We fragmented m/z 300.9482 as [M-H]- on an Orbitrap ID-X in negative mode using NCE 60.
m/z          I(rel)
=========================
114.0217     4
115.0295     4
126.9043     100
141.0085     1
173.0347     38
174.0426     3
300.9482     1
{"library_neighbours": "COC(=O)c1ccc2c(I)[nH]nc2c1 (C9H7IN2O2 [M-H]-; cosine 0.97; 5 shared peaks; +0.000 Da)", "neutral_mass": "301.9552", "formula": "C9H7IN2O2", "diagnostic_ions": "126.9043 = iodide", "rdbe": "7", "groups": "ester; methoxy; benzene ring; pyrazole", "name": "methyl 3-iodo-1H-indazole-5-carboxylate", "smiles": "COC(=O)c1ccc2n[nH]c(I)c2c1"}
